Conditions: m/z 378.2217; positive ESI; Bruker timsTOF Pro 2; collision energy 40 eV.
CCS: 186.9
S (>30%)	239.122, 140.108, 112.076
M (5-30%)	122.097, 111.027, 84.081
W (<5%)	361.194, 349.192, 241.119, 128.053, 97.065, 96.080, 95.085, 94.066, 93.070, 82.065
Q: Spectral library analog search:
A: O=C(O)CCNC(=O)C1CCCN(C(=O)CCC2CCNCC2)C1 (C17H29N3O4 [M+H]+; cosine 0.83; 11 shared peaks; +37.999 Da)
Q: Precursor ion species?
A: [M+H]+
Q: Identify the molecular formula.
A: C20H31N3O2S
Q: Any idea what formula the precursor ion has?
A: C20H32N3O2S+
Q: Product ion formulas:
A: 239.122 C12H19N2OS+, 140.108 C8H14NO+, 122.097 C8H12N+, 112.076 C6H10NO+, 111.027 C6H7S+, 96.080 C6H10N+, 95.085 C7H11+, 84.081 C5H10N+
Q: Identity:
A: 1-[3-(piperidin-4-yl)propanoyl]-N-[2-(thiophen-2-yl)ethyl]piperidine-4-carboxamide
Q: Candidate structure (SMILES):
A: O=C(NCCc1cccs1)C1CCN(C(=O)CCC2CCNCC2)CC1
